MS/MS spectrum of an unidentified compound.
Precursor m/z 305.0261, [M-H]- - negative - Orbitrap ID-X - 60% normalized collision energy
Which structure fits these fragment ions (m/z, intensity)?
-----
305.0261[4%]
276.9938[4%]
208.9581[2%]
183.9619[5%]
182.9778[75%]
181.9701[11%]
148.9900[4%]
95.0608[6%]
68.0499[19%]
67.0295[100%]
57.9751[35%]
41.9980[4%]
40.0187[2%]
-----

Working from [M-H]-: M = 305.0261 + 1.0073 = 306.0334 Da.
Only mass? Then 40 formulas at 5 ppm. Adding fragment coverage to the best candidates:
C12H11N4O2PS -2.1 ppm, 99%
C13H11ClN4OS -2.7 ppm, 99%
C10H14N2O5S2 -3.4 ppm, 98%
C8H8F2N6O3S -4.2 ppm, 98%
Candidates C13H11ClN4OS and C12H11N4O2PS explain the spectrum equally; C13H11ClN4OS is correct (-2.7 ppm, RDBE 10).
Peak-by-peak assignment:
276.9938 C11H6ClN4OS-, loss of ethylene (C2H4)
182.9778 C7H4ClN2S-, loss of C6H6N2O
181.9701 C7H3ClN2S-, loss of C6H7N2O
95.0608 C5H7N2-, loss of C8H3ClN2OS
67.0295 C3H3N2-, loss of C10H7ClN2OS
41.9980 CNO-, loss of C12H10ClN3S; cyanate
Parts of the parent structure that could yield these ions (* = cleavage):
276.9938 *n1nccc1C(=O)Nc1nc2c(Cl)cccc2s1
182.9778 *Nc1nc2c(Cl)cccc2s1
181.9701 *Nc1nc2c(Cl)cccc2s1
95.0608 *c1ccnn1CC
Result: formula C13H11ClN4OS, SMILES CCn1nccc1C(=O)Nc1nc2c(Cl)cccc2s1
